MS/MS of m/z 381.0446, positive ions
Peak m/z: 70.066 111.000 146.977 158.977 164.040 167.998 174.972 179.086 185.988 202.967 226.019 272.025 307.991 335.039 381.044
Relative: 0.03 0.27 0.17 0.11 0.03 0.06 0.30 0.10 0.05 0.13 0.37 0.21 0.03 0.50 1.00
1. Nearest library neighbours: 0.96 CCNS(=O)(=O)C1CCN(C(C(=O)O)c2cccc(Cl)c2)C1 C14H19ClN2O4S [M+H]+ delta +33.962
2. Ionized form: [M+H]+
3. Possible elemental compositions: C14H18Cl2N2O4S (+2.3 ppm), C19H15Cl2FO3 (-2.4 ppm), C14H10F5N2O3P (+6.3 ppm); 200 CHNOPSFCl formulas within 10 ppm
4. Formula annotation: C14H18Cl2N2O4S
5. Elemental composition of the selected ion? C14H19Cl2N2O4S+
6. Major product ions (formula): 335.039 C13H17Cl2N2O2S+, 226.019 C11H10Cl2N+, 174.972 C7H5Cl2O+
7. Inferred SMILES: CCNS(=O)(=O)C1CCN(C(C(=O)O)c2cccc(Cl)c2Cl)C1
8. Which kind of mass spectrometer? Bruker timsTOF Pro 2
9. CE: stepped 20/40/60 eV
10. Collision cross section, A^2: 179.5
